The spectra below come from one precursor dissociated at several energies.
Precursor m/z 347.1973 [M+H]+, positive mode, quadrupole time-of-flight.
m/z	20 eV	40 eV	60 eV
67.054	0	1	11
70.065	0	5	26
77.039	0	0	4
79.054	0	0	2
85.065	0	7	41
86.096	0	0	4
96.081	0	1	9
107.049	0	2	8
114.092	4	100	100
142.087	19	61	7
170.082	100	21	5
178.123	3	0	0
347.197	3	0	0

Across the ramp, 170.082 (C8H12NO3+) is the base peak at the low end and 114.092 (C6H12NO+) at the high end.
Formula	C19H26N2O4
Smiles	CC1(C)CN(C(=O)CN2CCCCC(O)C2=O)Cc2ccccc2O1
